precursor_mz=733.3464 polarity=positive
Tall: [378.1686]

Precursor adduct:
[2M+Na]+
Empirical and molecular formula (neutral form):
C21H25NO4
Main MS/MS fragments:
378.1686 C21H25NNaO4+
MS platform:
Bruker timsTOF Pro 2
Collision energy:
40 eV
Collision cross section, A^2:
266.0
